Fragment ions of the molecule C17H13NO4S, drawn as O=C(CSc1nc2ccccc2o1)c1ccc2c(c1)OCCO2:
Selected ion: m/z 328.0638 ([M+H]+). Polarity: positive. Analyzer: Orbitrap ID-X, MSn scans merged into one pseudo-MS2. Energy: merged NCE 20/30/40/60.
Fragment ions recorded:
51.0229 (9), 55.0178 (17), 77.0384 (7), 79.0177 (10), 79.0541 (10), 95.0489 (4), 107.0126 (51), 121.0643 (3), 123.0437 (4), 149.0594 (20), 153.0544 (6), 163.0388 (100), 164.0163 (5), 173.0419 (4), 192.0113 (5), 328.0628 (17)
